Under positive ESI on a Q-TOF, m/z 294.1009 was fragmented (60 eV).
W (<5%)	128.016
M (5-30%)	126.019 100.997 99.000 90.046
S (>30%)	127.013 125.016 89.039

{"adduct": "[M+H]+", "formula": "C14H16ClN3O2", "smiles": "Cc1cc(CNC(=O)N(C)Cc2cccc(Cl)c2)on1"}
